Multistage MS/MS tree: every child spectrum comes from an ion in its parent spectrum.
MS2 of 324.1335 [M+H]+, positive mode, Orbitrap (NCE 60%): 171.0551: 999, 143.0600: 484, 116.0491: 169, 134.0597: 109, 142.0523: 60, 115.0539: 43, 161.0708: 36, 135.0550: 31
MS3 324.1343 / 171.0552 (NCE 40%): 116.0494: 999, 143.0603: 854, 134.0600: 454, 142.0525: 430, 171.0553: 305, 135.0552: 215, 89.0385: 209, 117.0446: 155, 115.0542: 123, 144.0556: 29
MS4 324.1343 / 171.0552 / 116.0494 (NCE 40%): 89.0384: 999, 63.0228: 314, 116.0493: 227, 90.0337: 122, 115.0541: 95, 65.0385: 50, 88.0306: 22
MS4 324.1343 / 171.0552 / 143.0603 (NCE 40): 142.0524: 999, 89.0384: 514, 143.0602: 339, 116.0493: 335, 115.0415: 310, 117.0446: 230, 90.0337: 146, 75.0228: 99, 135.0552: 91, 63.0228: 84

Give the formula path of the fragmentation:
C18H18N3O3+, minus C8H11NO2 gives C10H7N2O+, minus C2HNO gives C8H6N+
C18H18N3O3+, minus C8H11NO2 gives C10H7N2O+, minus CO gives C9H7N2+
formula: C18H17N3O3
smiles: COc1ccc(NC(=O)c2ccc(-n3cccn3)cc2)c(OC)c1
